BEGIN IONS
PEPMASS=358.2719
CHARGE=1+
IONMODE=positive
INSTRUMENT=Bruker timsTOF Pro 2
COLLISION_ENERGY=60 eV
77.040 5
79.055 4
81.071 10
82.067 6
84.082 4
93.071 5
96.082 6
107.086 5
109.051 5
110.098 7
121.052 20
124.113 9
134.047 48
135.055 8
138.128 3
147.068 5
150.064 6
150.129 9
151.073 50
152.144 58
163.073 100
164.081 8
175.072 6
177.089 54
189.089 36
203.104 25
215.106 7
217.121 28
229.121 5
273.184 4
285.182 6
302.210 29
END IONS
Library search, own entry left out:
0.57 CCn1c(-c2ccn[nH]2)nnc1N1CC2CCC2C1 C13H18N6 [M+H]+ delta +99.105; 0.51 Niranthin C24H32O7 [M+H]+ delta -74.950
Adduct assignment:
[M+H]+
Molecular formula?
C19H31N7
Label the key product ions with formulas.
177.089 C7H9N6+, 163.073 C6H7N6+, 152.144 C10H18N+
Annotation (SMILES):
C1CNCC(C2CCCN(c3nc(N)c4cnn(C(C)(C)C)c4n3)C2)C1
